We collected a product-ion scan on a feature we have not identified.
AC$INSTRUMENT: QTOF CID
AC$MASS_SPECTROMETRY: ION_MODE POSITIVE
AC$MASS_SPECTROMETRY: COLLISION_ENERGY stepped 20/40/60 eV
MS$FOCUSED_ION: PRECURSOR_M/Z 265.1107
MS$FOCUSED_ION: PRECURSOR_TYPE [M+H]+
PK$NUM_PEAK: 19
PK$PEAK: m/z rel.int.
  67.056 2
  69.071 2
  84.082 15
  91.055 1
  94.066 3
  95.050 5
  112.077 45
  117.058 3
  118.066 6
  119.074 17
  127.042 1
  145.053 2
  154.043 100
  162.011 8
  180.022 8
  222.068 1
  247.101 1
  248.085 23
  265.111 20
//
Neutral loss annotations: H3N (ammonia) to 248.085
Anyone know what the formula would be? C14H17ClN2O
Output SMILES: NC1CCCC1C(=O)N1CCc2ccc(Cl)cc21
What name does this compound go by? 2-(6-chloro-2,3-dihydro-1H-indole-1-carbonyl)cyclopentan-1-amine
